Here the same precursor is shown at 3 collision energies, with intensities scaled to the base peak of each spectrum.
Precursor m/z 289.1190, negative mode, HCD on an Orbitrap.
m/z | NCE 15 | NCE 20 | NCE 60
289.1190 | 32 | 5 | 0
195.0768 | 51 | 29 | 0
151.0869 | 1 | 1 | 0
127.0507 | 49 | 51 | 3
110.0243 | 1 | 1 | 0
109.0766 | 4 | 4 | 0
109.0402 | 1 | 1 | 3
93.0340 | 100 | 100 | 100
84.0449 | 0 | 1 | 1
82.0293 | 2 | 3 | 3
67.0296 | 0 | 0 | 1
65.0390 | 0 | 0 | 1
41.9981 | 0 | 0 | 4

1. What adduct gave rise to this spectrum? [M-H]-
2. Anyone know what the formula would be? C15H18N2O4
3. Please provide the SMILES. O=C1CCC(NC(=O)CCCOc2ccccc2)C(=O)N1
